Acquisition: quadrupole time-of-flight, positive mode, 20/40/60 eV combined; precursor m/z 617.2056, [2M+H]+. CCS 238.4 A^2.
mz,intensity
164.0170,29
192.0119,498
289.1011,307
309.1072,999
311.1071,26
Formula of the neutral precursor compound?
C15H17FN2O2S
Structural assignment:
Cc1nc(-c2cc(C(=O)N3CCCC(C)(F)C3)co2)cs1
